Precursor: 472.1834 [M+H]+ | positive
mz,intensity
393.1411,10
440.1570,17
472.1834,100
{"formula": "C25H24F3N3O3", "precursor_ion": "C25H25F3N3O3+", "rdbe": "14", "class": "Organoheterocyclic compounds > Quinolines and derivatives > Phenylquinolines", "smiles": "COC(=O)C1=C(N)N(c2cccc(C(F)(F)F)c2)C2=C(C(=O)CC(C)(C)C2)C1c1cccnc1", "instrument": "Orbitrap ID-X", "collision_energy": "NCE 20"}
